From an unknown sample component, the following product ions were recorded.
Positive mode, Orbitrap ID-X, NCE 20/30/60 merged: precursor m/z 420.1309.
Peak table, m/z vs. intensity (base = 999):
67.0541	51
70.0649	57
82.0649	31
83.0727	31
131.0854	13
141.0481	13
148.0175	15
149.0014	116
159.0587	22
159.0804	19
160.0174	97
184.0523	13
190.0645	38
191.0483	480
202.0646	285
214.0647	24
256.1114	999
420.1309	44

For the [M+H]+ case the neutral comes to 420.1309 - 1.0073 = 419.1236 Da.
The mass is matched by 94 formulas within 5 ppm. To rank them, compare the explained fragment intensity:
C16H20F3N5O3S -0.6 ppm, 100%
C12H19FN9O5P +1.3 ppm, 100%
C17H24F2N3O3PS -1.9 ppm, 100%
Tied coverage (C16H20F3N5O3S / C12H19FN9O5P). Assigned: C16H20F3N5O3S | -0.6 ppm | RDBE 8
The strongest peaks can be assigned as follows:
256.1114 C11H18N3O2S+, loss of C5H3F3N2O
202.0646 C7H12N3O2S+, loss of C9H9F3N2O
190.0645 C6H12N3O2S+, loss of C10H9F3N2O
160.0174 C4H6N3O2S+, loss of C12H15F3N2O
82.0649 C5H8N+, loss of C11H13F3N4O3S
70.0649 C4H8N+, loss of C12H13F3N4O3S
67.0541 C5H7+, loss of C11H14F3N5O3S
Substructures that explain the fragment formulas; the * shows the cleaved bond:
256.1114 *C1CCN(S(=O)(=O)c2cn(C(C)C)cn2)CC1
190.0645 *N(*)S(=O)(=O)c1cn(C(C)C)cn1
82.0649 *C1CCN(*)CC1
Final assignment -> 2-[(1-{[1-(propan-2-yl)-1H-imidazol-4-yl]sulfonyl}piperidin-4-yl)oxy]-4-(trifluoromethyl)pyrimidine, C16H20F3N5O3S, CC(C)n1cnc(S(=O)(=O)N2CCC(Oc3nccc(C(F)(F)F)n3)CC2)c1
